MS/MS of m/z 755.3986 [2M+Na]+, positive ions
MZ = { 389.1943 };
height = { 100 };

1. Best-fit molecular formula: C21H26N4O2
2. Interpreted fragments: 389.1943 C21H26N4NaO2+
3. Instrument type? Bruker timsTOF Pro 2
4. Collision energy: 20/40/60 eV combined
5. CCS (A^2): 276.8
